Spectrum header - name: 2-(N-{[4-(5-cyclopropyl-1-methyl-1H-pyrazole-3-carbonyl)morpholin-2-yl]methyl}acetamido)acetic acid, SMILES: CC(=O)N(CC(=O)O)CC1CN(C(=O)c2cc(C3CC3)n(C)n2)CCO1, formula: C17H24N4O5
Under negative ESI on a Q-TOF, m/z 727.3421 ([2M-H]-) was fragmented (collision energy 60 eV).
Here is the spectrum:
72.0455 7 C3H6NO-
121.0769 9 C7H9N2-
165.0666 16 C8H9N2O2-
197.0932 5 C9H13N2O3-
208.1089 10 C10H14N3O2-
319.1773 3 C16H23N4O3-
321.1573 100 C15H21N4O4-
363.1671 35 C17H23N4O5-
CCS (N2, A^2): 256.5
